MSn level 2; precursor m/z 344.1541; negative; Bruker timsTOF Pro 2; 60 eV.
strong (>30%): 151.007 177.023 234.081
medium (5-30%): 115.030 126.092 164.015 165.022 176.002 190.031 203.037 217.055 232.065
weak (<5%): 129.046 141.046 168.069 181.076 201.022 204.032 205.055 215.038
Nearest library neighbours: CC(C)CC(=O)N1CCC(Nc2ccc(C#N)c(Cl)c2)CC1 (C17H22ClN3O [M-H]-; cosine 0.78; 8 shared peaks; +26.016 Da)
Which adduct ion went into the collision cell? [M-H]-
Which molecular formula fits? C19H24ClN3O
Note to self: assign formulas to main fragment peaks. 234.081 C12H13ClN3-; 232.065 C12H11ClN3-; 217.055 C12H10ClN2-; 177.023 C9H6ClN2-; 176.002 C8H3ClN3-; 165.022 C8H6ClN2-; 151.007 C7H4ClN2-; 115.030 C7H3N2-
Groups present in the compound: amide, benzene ring, piperidine, imidazole, aryl chloride
Structure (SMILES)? O=C(C1CCCCC1)N1CCCCC1c1nc2cc(Cl)ccc2[nH]1
